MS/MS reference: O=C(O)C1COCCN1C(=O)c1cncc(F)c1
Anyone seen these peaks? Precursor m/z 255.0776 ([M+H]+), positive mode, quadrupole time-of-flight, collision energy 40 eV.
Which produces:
strong (>30%): 96.0247 98.0402 124.0197 126.0351 142.0302
medium (5-30%): 74.0401 86.0600 138.0360 151.0300
weak (<5%): 71.0298 76.0182 78.0336 84.0439 110.0401 122.0406 130.0502 140.0498 147.0557 179.0603
Collision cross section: 156.8
